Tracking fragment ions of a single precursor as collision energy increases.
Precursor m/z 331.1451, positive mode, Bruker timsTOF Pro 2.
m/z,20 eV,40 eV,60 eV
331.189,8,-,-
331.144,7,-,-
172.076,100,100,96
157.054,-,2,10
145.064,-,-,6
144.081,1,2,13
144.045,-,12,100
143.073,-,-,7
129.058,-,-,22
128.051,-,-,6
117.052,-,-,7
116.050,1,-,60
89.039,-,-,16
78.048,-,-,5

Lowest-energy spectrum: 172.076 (C11H10NO+) on top. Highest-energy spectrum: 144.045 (C9H6NO+) on top.
So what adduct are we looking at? [M+H-NH3]+. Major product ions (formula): 172.076 C11H10NO+; 157.054 C10H7NO+; 144.081 C10H10N+; 144.045 C9H6NO+; 129.058 C9H7N+; 116.050 C8H6N+; 89.039 C7H5+. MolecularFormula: C21H21N3O2. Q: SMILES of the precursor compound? O=C(N)C1Cc2ccccc2CN1C(=O)c1cn(CC)c2ccccc12.
